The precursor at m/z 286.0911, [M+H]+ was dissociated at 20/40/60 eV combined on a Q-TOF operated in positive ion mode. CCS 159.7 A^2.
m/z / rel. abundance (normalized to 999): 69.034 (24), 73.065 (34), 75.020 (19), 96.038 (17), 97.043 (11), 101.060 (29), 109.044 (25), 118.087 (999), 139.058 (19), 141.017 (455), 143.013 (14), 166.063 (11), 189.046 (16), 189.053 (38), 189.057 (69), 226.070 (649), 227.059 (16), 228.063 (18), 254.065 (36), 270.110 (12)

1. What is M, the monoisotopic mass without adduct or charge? 285.0835
2. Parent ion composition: C13H17FNO3S+
3. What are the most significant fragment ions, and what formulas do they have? 226.070 C11H13FNOS+; 141.017 C7H6FS+; 118.087 C5H12NO2+
4. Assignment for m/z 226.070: C11H13FNOS+
5. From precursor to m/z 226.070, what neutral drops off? C2H4O2
6. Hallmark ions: 109.044 = fluorobenzyl
7. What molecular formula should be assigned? C13H16FNO3S
8. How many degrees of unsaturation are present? 6
9. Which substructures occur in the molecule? ester; amide; methoxy; thioether; benzene ring; aryl fluoride
10. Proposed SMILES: COC(=O)C(C)(C)NC(=O)CSc1ccc(F)cc1
